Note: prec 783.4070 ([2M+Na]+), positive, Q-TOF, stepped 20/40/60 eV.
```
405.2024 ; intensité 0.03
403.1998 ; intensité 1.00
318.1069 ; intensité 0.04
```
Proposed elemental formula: C23H28N2O3. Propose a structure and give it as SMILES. CC(Oc1ccccc1C(=O)N1CCCCC1)C(=O)NCCc1ccccc1.
